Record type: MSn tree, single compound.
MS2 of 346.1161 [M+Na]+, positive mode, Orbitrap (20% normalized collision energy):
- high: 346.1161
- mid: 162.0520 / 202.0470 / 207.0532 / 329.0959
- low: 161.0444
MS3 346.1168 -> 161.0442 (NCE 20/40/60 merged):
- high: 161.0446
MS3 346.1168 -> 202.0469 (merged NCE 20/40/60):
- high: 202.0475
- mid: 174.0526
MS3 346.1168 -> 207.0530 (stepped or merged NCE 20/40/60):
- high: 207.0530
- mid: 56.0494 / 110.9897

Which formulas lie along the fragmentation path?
C18H17N3NaO3+ -(C11H9N2O)-> C7H8NNaO2+
C18H17N3NaO3+ -(C9H8N2)-> C9H9NNaO3+
C18H17N3NaO3+ -(C7H9NO2)-> C11H8N2NaO+
- Elemental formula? C18H17N3O3
- SMILES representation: C(=O)(COc1cn(C)c(C)cc1=O)Nc1cccc2cccnc12
